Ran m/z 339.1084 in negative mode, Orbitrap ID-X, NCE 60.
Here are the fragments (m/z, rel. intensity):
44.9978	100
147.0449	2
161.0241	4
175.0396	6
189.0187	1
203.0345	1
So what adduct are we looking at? [M+HCOO]-. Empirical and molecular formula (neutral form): C15H18O6. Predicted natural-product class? Shikimates and Phenylpropanoids / Coumarins / Simple coumarins. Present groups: alcohol, methoxy, benzene ring. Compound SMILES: c1cc(=O)oc2cc(OC)c(C(O)C(O)C(C)(C)O)cc12. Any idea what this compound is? Angelitriol. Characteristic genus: Angelica.
